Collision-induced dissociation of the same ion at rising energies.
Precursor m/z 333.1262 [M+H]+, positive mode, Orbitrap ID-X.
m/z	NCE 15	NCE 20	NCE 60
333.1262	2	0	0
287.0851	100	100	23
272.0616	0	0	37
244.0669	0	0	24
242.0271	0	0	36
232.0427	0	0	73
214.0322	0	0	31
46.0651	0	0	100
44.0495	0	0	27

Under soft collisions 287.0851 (C15H15N2O2S+) leads; under hard collisions 46.0651 (C2H8N+) leads.
formula	C17H20N2O3S
name	ethyl 2-{[(dimethylamino)methylene]amino}-4-(4-methoxyphenyl)-3-thiophenecarboxylate
smiles	O(C)c1ccc(-c2csc(N=CN(C)C)c2C(=O)OCC)cc1
